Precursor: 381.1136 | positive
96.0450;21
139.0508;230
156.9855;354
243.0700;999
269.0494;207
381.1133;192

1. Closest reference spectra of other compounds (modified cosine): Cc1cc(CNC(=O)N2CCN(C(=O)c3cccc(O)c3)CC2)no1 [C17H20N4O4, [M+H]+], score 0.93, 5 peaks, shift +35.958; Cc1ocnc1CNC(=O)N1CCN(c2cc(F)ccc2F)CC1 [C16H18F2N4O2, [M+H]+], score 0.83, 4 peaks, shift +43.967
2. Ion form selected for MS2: [M+H]+
3. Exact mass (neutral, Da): 380.1051
4. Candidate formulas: C17H18ClFN4O3 (+3.1 ppm), C12H24ClF3N4S2 (-5.2 ppm), C16H26Cl2N2O2S (-7.6 ppm); 161 CHNOPSFCl formulas within 10 ppm
5. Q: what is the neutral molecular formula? C17H18ClFN4O3
6. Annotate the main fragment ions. 269.0494 C12H11ClFN2O2+; 243.0700 C11H13ClFN2O+; 156.9855 C7H3ClFO+
7. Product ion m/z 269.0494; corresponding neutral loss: C5H8N2O
8. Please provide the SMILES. Cc1cc(CNC(=O)N2CCN(C(=O)c3ccc(F)cc3Cl)CC2)no1
9. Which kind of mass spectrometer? Bruker timsTOF Pro 2
10. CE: 20 eV
